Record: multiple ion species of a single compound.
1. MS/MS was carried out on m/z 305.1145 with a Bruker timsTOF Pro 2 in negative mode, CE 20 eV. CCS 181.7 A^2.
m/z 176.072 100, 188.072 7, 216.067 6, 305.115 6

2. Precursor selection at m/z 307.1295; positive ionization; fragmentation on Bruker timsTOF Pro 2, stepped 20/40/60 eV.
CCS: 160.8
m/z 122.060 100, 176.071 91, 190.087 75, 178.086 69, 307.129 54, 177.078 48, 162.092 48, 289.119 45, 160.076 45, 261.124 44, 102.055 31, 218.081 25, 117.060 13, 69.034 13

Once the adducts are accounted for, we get 306.1218 from 305.1145 as [M-H]-; 306.1222 from 307.1295 as [M+H]+.
Elemental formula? C15H18N2O5. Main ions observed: from the [M+H]+ precursor, 190.087 C11H12NO2+; 178.086 C10H12NO2+; 176.071 C10H10NO2+; 162.092 C10H12NO+; 122.060 C7H8NO+. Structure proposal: CN(CC(=O)O)C(=O)COc1ccc(N2CCCC2=O)cc1. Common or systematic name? 2-{N-methyl-2-[4-(2-oxopyrrolidin-1-yl)phenoxy]acetamido}acetic acid.
